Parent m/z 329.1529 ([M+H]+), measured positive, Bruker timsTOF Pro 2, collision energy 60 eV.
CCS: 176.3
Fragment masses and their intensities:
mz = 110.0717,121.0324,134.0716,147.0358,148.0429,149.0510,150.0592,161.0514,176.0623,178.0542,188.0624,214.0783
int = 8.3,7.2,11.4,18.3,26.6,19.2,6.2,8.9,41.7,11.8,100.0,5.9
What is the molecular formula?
C16H17FN6O
Structure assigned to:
6-fluoro-4-[(2S,4R)-4-methoxy-2-(4-methyl-4H-1,2,4-triazol-3-yl)pyrrolidin-1-yl]quinazoline
Structure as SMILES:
Fc1ccc2ncnc(N3CC(OC)CC3c3nncn3C)c2c1
